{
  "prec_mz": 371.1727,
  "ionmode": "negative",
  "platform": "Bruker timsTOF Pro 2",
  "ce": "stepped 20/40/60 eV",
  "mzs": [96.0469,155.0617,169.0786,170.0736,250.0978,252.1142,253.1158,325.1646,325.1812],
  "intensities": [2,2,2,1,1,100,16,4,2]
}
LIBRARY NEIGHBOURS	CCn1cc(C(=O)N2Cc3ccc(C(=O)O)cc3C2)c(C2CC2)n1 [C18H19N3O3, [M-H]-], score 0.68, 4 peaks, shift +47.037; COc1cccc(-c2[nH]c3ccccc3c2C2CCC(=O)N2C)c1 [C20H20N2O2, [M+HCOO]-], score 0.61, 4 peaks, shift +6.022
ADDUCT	[M+HCOO]-
FORMULA	C18H22N4O2
FRAGMENTS	325.1646 C18H21N4O2-; 252.1142 C15H14N3O-
NEUTRAL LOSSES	CH2O2 (formic acid from the adduct) to 325.1646
SMILES	CNC(=O)CC1(O)CCCN(c2ccnc(-c3ccccc3)n2)C1
